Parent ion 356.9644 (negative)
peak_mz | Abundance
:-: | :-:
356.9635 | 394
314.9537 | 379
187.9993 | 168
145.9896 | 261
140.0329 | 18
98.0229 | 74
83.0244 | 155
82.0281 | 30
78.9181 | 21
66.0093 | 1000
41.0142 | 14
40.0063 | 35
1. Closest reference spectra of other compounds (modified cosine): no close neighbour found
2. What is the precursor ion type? [M-H]-
3. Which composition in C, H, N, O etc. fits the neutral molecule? C11H11BrN4O3S
4. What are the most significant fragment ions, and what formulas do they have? 314.9537 C9H8BrN4O2S-; 145.9896 C2H2N4O2S-; 66.0093 C2N3-
5. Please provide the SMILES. CC(=O)Nc1n[nH]c(S(=O)(=O)Cc2ccc(Br)cc2)n1
6. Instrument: Orbitrap ID-X, MSn scans merged into one pseudo-MS2
7. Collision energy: merged NCE 20/30/40/60
